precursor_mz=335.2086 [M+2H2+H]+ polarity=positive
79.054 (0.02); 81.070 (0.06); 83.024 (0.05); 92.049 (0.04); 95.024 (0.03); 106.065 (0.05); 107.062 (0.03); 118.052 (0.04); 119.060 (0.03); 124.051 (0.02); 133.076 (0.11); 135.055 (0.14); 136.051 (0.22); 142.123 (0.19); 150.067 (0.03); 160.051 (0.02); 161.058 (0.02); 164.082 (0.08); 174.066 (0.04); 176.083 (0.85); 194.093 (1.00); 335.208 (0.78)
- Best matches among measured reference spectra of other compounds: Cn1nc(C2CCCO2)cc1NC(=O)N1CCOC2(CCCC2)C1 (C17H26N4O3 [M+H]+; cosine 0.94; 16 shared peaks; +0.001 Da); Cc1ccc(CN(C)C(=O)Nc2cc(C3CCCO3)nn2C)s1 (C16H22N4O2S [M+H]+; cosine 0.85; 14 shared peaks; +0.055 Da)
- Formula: C17H22N4O3
- Enter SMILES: Cc1ccc(CNC(=O)C2CCCOC2c2cn[nH]c2)c(=O)n1C
- Instrument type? Bruker timsTOF Pro 2
- CE: 20/40/60 eV combined
- Collision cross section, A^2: 188.6
